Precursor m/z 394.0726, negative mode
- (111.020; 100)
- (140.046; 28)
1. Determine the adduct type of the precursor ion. [M-H]-
2. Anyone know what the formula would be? C16H15ClFN5O4
3. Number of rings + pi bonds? 11
4. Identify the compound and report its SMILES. O=C1NC(=O)C2(CN(C(=O)NC3CC(=O)N(c4ccc(Cl)c(F)c4)C3)C2)N1
5. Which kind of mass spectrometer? Bruker timsTOF Pro 2
6. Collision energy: 60 eV
7. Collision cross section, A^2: 190.6
